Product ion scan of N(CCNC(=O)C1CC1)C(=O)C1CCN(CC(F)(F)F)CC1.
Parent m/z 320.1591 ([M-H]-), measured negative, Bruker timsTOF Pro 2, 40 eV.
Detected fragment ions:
(84.0454 100) C4H6NO-
(123.0800 3) C8H11O-
(127.0861 74) C6H11N2O-
(149.0710 33) C8H9N2O-
(169.0790 19)
(189.0837 20)
(263.0888 2) C10H12F3N3O2-
(300.1563 18)
(301.1600 10) C14H21F2N3O2-
